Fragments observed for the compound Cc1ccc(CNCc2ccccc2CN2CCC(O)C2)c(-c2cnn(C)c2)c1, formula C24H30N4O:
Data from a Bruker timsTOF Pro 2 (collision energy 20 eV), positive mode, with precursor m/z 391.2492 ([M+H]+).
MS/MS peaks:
>30%: 185.108 [C12H13N2+] / 190.123 [C12H16NO+] / 391.250 [C24H31N4O+] | 5-30%: 304.182 [C20H22N3+]
